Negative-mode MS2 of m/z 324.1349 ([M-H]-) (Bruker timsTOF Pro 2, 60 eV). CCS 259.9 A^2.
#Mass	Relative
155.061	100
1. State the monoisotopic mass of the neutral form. 325.1426
2. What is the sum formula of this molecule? C18H19N3O3
3. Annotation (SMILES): O=C(NC1CCCCC1C(=O)O)c1cnc(-c2ccccc2)nc1
